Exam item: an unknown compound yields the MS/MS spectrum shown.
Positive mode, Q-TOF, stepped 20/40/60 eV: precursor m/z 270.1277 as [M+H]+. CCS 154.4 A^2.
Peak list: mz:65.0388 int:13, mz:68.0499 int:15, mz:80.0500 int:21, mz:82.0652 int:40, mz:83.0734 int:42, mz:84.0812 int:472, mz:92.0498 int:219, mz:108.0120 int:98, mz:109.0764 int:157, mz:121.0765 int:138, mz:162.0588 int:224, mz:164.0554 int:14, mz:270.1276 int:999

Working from [M+H]+: M = 270.1277 - 1.0073 = 269.1204 Da.
Mass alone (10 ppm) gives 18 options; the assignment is C12H19N3O2S, error +2.3 ppm, RDBE 5.
Explained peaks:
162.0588 C6H12NO2S+, loss of C6H8N2
121.0765 C7H9N2+, loss of C5H11NO2S
109.0764 C6H9N2+, loss of C6H11NO2S
108.0120 C2H6NO2S+, loss of C10H14N2
92.0498 C6H6N+, loss of C6H14N2O2S
84.0812 C5H10N+, loss of C7H10N2O2S; tetrahydropyridinium (piperidine type)
83.0734 C5H9N+, loss of C7H11N2O2S
82.0652 C5H8N+, loss of C7H12N2O2S
Putative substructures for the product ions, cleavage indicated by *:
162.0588 *C1CCN(S(C)(=O)=O)CC1
121.0765 *C(*)NCc1ccccn1
109.0764 *NCc1ccccn1
92.0498 *Cc1ccccn1
Best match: 1-methanesulfonyl-N-[(pyridin-2-yl)methyl]piperidin-4-amine (C12H19N3O2S), SMILES C1CN(S(C)(=O)=O)CCC1NCc1ccccn1
